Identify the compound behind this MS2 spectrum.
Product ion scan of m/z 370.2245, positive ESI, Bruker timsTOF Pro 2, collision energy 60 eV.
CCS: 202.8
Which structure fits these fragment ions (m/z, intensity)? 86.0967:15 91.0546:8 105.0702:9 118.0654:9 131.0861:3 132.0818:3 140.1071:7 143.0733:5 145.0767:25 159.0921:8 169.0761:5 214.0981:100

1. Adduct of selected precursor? [M+H]+
2. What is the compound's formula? C20H27N5O2
3. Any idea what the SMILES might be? O=C(CCNC(=O)c1nn(-c2ccc(C)cc2C)nc1C)N1CCCCC1
